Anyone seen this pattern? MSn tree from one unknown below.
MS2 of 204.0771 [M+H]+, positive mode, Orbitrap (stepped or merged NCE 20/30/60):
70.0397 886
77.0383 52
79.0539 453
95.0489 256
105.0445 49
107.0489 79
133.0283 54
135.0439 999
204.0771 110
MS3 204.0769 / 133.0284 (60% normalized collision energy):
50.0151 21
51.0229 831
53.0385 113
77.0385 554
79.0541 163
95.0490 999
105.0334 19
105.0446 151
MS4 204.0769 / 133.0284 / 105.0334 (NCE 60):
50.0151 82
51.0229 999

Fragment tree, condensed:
C10H10N3O2+, minus C2H5N3 gives C8H5O2+, minus CO gives C7H5O+
Q: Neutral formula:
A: C10H9N3O2
Q: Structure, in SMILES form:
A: n1(Cc2ccccc2C(=O)O)cncn1
